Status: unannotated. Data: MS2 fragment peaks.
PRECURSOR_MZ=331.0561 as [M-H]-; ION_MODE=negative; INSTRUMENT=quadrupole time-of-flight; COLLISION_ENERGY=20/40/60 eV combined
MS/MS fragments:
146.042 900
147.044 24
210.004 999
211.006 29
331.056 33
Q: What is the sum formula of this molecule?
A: C16H13FN2O3S
Q: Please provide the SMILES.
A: Cc1cccc(O)c1NS(=O)(=O)c1ccc(F)c2ncccc12
